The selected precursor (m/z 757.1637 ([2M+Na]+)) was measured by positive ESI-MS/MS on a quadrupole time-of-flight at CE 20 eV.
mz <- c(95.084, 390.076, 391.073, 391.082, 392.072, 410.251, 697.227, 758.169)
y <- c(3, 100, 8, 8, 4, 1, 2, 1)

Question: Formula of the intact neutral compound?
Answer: C15H17F4NO3S
Question: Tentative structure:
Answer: CN(C(C1CC1)C1CC1)S(=O)(=O)c1c(F)cccc1OC(F)(F)F
